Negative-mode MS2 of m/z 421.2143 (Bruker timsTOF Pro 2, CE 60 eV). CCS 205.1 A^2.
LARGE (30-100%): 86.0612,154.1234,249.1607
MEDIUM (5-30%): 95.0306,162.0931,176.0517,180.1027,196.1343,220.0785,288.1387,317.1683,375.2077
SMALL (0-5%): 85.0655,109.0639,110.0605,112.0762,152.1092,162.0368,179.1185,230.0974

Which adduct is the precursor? [M+HCOO]-
Determine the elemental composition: C21H29FN2O3
Translate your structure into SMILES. CC(C)C(=O)N1CCC(C(=O)NC2(c3cccc(F)c3)CCOCC2)CC1
